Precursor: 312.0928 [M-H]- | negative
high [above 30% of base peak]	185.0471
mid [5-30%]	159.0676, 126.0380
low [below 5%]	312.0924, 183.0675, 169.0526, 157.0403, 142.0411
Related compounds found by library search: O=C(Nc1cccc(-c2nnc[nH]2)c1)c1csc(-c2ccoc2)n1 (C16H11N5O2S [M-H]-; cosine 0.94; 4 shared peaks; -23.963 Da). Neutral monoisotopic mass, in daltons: 313.0997. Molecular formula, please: C15H15N5OS. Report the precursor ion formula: C15H14N5OS-. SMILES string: CC(C)c1nc(C(=O)Nc2cccc(-c3nnc[nH]3)c2)cs1. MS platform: Bruker timsTOF Pro 2. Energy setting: 40 eV. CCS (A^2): 185.8.
